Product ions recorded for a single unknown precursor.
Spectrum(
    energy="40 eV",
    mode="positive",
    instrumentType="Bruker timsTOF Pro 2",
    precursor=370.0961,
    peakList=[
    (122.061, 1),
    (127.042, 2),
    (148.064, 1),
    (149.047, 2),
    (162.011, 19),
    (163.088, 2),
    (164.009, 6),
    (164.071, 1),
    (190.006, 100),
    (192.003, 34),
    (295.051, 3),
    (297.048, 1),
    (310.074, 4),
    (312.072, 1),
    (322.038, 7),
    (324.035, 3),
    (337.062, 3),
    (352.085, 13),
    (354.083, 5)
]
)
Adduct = [M+H]+
Neutral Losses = H2O (water) to 352.085
Formula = C19H16ClN3O3
Groups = amide; methoxy; benzene ring; pyridine; aryl chloride
Smiles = COc1ccc(NC(=O)c2cc(Cl)cc3cccnc23)cc1NC(C)=O
Name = 6-chloro-N-(3-acetamido-4-methoxyphenyl)quinoline-8-carboxamide
